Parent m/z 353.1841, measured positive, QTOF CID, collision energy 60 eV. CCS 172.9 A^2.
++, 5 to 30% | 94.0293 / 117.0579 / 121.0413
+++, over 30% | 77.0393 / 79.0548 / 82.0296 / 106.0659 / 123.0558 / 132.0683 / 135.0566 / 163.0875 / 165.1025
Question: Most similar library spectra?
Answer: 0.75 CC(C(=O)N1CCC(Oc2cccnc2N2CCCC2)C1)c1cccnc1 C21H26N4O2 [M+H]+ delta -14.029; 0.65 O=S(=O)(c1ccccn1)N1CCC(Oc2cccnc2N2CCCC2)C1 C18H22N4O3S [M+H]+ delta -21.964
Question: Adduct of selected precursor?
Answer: [M+H]+
Question: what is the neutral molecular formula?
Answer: C17H20N8O
Question: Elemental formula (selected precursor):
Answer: C17H21N8O+
Question: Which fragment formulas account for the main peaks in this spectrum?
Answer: 165.1025 C9H13N2O+; 163.0875 C9H11N2O+; 135.0566 C7H7N2O+; 132.0683 C8H8N2+; 123.0558 C6H7N2O+; 121.0413 C6H5N2O+; 106.0659 C7H8N+; 82.0296 C4H4NO+
Question: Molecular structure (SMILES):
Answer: c1cnc(N2CCCC2)c(OC2CCN(c3ccc4nnnn4n3)C2)c1
